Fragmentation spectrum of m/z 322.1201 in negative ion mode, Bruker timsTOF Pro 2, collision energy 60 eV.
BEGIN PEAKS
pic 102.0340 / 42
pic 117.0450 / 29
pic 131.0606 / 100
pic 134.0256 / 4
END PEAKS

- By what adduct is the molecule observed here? [M-H]-
- What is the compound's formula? C18H17N3O3
- What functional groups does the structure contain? carboxylic acid; amide; benzene ring; pyrazole
- Structure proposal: CN(Cc1ccc(C(=O)O)cc1)C(=O)Cn1ncc2ccccc21
